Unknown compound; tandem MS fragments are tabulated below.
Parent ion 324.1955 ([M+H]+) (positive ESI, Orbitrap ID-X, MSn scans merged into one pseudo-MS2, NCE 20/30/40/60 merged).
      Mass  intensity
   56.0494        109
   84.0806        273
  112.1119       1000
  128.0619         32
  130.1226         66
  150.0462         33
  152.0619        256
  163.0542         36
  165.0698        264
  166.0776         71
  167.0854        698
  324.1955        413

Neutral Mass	323.1885
Precursor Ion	C21H26NO2+
Fragments	167.0854 C13H11+; 165.0698 C13H9+; 112.1119 C7H14N+; 84.0806 C5H10N+; 56.0494 C3H6N+
Diagnostic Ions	84.0806 = tetrahydropyridinium (piperidine type)
Formula	C21H25NO2
Rdbe	10
Class	Benzenoids > Benzene and substituted derivatives > Diphenylmethanes
Groups	ester; tertiary amine; benzene ring; piperidine
Smiles	CCN1CCCC(OC(=O)C(c2ccccc2)c2ccccc2)C1
Name	piperidolate
